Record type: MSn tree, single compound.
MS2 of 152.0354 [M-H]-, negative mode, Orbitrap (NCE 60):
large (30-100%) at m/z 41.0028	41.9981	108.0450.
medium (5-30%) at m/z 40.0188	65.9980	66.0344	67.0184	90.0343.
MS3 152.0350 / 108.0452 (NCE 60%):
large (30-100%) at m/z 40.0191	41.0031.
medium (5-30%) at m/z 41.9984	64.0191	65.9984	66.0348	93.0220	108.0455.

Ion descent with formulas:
C7H6NO3-, minus CO2 gives C6H6NO-
1. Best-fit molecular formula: C7H7NO3
2. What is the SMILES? OC(=O)c1c[nH]c(=O)cc1C
3. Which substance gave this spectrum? 4-methyl-6-oxo-1,6-dihydropyridine-3-carboxylic acid
